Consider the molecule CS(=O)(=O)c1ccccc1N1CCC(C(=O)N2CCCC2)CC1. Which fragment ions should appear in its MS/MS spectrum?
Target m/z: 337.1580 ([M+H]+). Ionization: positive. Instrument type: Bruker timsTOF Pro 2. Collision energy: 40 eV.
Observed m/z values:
m_z 166.123; ab 100; annotation C10H16NO+ / m_z 184.043; ab 92; annotation C8H10NO2S+ / m_z 266.084; ab 91; annotation C13H16NO3S+ / m_z 248.075; ab 63; annotation C13H14NO2S+ / m_z 169.089; ab 45 / m_z 236.074; ab 28; annotation C12H14NO2S+ / m_z 238.089; ab 25; annotation C12H16NO2S+ / m_z 72.081; ab 20; annotation C4H10N+ / m_z 98.061; ab 18; annotation C5H8NO+ / m_z 210.058; ab 14; annotation C10H12NO2S+ / m_z 95.050; ab 11; annotation C6H7O+ / m_z 172.043; ab 9; annotation C7H10NO2S+
CCS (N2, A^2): 174.7
